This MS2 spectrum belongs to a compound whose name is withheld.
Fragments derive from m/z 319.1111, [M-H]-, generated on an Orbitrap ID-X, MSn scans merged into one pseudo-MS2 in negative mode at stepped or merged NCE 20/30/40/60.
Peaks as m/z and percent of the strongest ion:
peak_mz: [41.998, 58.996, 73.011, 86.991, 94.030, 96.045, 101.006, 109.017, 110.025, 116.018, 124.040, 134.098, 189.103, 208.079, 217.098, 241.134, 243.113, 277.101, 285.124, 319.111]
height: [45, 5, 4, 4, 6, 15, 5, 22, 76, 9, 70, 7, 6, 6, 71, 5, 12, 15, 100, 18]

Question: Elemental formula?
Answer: C16H20N2O3S
Question: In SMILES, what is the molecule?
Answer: Cc1cc(C)c(NC(=O)CN2C(=O)CSC(C)C2=O)c(C)c1
